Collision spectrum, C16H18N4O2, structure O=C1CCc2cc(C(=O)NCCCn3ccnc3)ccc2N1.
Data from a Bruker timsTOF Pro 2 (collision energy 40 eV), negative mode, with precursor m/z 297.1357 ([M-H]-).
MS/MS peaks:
• [144.044,27] = C9H6NO-
• [146.060,100] = C9H8NO-
• [189.128,3]
• [201.065,4] = C11H9N2O2-
• [201.070,8]
• [297.138,17] = C16H17N4O2-
